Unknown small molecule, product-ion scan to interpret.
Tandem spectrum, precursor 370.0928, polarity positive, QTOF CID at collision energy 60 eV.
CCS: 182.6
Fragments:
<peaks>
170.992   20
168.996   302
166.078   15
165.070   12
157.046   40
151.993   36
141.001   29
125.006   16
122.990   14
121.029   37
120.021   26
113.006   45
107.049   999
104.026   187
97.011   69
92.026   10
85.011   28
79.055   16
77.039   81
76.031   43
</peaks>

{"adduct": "[M+H]+", "neutral_mass": "369.0846", "precursor_ion": "C17H18F2NO4S+", "fragments": "168.996 C7H5O3S+; 157.046 C8H7F2O+; 113.006 C5H5OS+; 107.049 C7H7O+; 104.026 C7H4O+; 97.011 C5H5S+; 77.039 C6H5+; 76.031 C6H4+", "diagnostic_ions": "107.049 = hydroxybenzyl, 77.039 = phenyl", "formula": "C17H17F2NO4S", "rdbe": "9", "groups": "amide; benzene ring", "smiles": "CCS(=O)(=O)c1ccccc1C(=O)NCc1ccc(OC(F)F)cc1"}
